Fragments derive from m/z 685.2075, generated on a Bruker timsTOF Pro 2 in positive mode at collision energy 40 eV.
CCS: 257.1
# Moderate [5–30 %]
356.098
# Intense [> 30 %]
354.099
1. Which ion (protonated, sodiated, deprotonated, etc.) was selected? [2M+Na]+
2. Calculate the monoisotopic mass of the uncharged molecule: 331.1090
3. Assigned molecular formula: C14H21NO6S
